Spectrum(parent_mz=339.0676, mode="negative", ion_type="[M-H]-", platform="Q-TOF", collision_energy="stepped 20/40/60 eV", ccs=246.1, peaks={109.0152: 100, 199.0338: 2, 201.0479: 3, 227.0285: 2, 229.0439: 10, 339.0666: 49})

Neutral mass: 340.0742
Which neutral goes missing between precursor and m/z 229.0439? C3H2N4O
Anyone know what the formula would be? C15H12N6O2S
Rings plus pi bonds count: 13
Give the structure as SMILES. Cc1nc(-c2ccco2)nc2sc(C(=O)Nc3nnc[nH]3)c(C)c12
